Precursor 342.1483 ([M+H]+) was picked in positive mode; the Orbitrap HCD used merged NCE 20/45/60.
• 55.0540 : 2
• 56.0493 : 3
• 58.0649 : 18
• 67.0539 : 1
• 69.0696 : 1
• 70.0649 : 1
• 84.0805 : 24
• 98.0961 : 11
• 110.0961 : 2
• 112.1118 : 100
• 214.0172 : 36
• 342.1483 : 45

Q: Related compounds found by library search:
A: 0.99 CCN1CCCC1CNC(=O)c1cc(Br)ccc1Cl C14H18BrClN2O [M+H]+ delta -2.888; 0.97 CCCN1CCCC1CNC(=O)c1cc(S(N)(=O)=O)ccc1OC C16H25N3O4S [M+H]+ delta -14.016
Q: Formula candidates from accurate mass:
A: C15H23N3O4S (+0.3 ppm), C13H25F2N3OS2 (+0.9 ppm), C14H21FN5O2P (-2.0 ppm), C18H19F4NO (+2.2 ppm); 28 CHNOPSFCl formulas within 5 ppm
Q: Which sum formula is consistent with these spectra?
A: C15H23N3O4S
Q: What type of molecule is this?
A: Benzenesulfonamides
Q: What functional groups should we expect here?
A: amide, methoxy, tertiary amine, sulfonamide, benzene ring, pyrrolidine
Q: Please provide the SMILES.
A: CCN1CCCC1CNC(=O)c1cc(S(N)(=O)=O)ccc1OC
Q: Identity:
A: Levosulpiride
